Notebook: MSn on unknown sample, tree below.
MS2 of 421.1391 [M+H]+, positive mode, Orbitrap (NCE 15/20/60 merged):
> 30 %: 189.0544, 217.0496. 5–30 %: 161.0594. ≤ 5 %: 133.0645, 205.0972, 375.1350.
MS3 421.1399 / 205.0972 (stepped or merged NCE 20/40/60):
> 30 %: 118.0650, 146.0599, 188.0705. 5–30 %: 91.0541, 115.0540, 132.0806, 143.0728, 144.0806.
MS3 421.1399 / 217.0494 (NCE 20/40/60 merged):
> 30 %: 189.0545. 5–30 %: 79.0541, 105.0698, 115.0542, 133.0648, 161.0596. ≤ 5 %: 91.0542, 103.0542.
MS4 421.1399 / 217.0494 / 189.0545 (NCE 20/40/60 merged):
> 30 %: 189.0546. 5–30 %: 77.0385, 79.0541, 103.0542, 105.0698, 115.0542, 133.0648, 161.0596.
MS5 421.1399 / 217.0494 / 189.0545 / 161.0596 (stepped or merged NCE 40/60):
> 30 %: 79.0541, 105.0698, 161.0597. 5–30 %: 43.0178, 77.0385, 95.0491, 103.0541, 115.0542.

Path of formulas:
C23H21N2O6+, minus C12H8O4 gives C11H13N2O2+
C23H21N2O6+, minus C11H12N2O2 gives C12H9O4+, minus CO gives C11H9O3+, minus CO gives C10H9O2+
Formula: C23H20N2O6. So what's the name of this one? EiM07-20340. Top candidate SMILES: C(=O)(Cc1c(C)c2ccc(O)cc2oc1=O)NC(Cc1c[nH]c2ccccc12)C(=O)O.
